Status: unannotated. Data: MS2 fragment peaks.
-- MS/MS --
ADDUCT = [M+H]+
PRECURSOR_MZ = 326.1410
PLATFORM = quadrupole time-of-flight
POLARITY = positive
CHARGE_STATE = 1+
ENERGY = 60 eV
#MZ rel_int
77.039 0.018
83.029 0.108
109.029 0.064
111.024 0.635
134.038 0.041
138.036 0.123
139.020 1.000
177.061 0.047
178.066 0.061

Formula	C16H20FNO5
Smiles	CC(C)(C)OC(=O)C1(NC(=O)c2ccc(O)c(F)c2)CCOC1
